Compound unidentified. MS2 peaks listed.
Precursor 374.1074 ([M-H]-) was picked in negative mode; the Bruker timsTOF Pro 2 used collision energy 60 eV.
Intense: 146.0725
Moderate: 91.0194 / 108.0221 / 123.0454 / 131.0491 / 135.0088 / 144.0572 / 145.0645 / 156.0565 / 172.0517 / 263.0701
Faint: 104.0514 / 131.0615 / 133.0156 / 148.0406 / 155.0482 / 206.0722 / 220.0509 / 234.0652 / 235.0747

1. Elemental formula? C17H15F2N5O3
2. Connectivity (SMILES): COc1ccc(C(=O)Nc2cc(-n3cnnn3)ccc2C)c(OC(F)F)c1
